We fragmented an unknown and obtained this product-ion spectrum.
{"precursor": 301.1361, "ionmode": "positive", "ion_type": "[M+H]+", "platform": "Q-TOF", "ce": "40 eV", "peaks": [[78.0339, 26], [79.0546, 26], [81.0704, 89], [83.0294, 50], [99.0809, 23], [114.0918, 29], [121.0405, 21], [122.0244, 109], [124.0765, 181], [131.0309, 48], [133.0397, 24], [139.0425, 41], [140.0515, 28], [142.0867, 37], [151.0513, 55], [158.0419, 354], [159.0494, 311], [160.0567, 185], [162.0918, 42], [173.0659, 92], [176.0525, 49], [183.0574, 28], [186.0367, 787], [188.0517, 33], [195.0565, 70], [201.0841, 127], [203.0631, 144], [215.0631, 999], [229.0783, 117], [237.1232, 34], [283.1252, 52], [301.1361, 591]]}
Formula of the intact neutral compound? C14H18F2N2O3
What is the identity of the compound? 1-[2-(2,2-difluoroethoxy)pyridine-4-carbonyl]-2,2-dimethylpyrrolidin-3-ol
Structure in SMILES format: CC1(C)C(O)CCN1C(=O)c1ccnc(OCC(F)F)c1
